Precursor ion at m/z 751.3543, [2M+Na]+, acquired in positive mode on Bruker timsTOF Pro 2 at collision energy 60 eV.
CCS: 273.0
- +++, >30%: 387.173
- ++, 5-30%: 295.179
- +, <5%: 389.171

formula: C19H28N2O3S
